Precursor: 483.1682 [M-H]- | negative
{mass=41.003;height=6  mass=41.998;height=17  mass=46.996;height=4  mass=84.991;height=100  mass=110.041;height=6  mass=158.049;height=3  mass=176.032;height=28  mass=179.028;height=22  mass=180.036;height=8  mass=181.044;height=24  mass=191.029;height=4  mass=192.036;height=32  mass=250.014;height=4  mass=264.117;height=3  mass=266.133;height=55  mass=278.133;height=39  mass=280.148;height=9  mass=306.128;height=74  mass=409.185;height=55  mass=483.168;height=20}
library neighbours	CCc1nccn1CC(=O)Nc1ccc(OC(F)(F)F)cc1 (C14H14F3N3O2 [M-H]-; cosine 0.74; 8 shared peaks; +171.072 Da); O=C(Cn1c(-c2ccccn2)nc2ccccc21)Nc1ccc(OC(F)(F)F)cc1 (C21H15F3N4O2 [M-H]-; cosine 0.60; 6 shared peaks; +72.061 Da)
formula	C22H27F3N4O3S
fragments	306.128 C15H20N3O2S-; 278.133 C14H20N3OS-; 266.133 C13H20N3OS-; 192.036 C9H8N2OS-; 84.991 CF3O-
diagnostic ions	41.998 = cyanate
smiles	CN(C)CCCn1c2c(c(SCC(=O)Nc3ccc(OC(F)(F)F)cc3)nc1=O)CCCC2
instrument	Orbitrap ID-X, MSn scans merged into one pseudo-MS2
collision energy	stepped or merged NCE 20/30/40/60
